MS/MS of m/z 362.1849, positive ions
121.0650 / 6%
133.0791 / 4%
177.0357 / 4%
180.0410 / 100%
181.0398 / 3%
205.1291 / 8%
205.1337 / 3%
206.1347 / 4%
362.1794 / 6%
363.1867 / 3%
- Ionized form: [M+Na]+
- Candidate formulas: C17H26FN3O3 (-0.4 ppm), C20H25N3O2 (+3.0 ppm), C10H29N9S2 (-9.0 ppm); 28 CHNOPSFCl formulas within 10 ppm
- Deduce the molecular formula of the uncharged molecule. C20H25N3O2
- Write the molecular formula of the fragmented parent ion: C20H25N3NaO2+
- Loss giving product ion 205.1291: C10H7NO
- RDB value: 10
- Proposed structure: O=C1CCCCN1C1CCCN(Cc2cc3ccccc3[nH]c2=O)C1
- MS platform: Bruker timsTOF Pro 2
- CE: 40 eV
- Collision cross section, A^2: 186.8
